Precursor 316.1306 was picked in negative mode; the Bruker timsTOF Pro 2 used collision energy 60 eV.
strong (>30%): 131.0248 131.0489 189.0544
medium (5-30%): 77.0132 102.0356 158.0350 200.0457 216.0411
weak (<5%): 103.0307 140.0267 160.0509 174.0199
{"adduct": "[M-H]-", "formula": "C16H19N3O4", "smiles": "COC(=O)c1n[nH]c2ccc(NC(=O)COC3CCCC3)cc12"}
